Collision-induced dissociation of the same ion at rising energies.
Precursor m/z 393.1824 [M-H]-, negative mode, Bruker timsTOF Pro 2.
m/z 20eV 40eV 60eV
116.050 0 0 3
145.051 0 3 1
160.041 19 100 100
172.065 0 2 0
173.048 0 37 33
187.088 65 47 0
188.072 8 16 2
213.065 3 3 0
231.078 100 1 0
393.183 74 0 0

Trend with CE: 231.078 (C12H11N2O3-) dominant early, 160.041 (C9H6NO2-) dominant late.
Can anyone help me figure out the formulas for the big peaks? 231.078 C12H11N2O3-, 188.072 C11H10NO2-, 187.088 C11H11N2O-, 173.048 C10H7NO2-, 160.041 C9H6NO2-
What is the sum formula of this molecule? C23H26N2O4
Annotated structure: N1(C(C)C(=O)NCC(CC(C)O)c2ccccc2)C(=O)c2ccc(C)cc2C1=O
